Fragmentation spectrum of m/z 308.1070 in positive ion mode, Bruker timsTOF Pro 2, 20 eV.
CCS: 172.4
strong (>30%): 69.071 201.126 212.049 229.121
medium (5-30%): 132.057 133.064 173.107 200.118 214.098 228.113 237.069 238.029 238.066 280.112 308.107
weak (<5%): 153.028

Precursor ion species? [M+H]+
Monoisotopic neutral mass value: 307.0991
Formula: C14H17N3O3S
Major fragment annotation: 280.112 C13H18N3O2S+; 238.029 C9H8N3O3S+; 229.121 C13H15N3O+; 214.098 C12H12N3O+; 212.049 C8H10N3O2S+; 200.118 C12H14N3+; 173.107 C11H13N2+; 69.071 C5H9+
Any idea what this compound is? N-{3-[5-(1-cyclopropylethyl)-1,2,4-oxadiazol-3-yl]phenyl}methanesulfonamide
Structure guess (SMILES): CC(c1nc(-c2cccc(NS(C)(=O)=O)c2)no1)C1CC1
